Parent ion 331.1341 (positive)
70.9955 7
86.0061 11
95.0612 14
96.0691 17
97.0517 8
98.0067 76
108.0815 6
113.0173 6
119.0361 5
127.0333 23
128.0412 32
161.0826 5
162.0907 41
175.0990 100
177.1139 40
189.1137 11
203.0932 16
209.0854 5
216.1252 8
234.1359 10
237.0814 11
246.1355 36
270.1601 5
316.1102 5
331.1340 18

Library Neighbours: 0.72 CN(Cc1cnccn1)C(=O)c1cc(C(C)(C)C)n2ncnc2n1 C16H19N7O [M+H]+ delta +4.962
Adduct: [M+H]+
Candidate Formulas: C15H18N6OS (+1.6 ppm), C10H13F3N10 (-2.6 ppm), C14H25F3OS2 (-9.3 ppm), C15H23FN2OS2 (+9.8 ppm); 62 CHNOPSFCl formulas within 10 ppm
Formula: C15H18N6OS
Fragments: 177.1139 C9H13N4+, 175.0990 C9H11N4+, 98.0067 C4H4NS+
Smiles: CN(Cc1ccns1)C(=O)c1cc(C(C)(C)C)n2ncnc2n1
Instrument: Bruker timsTOF Pro 2
Collision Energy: 40 eV
Ccs: 177.5
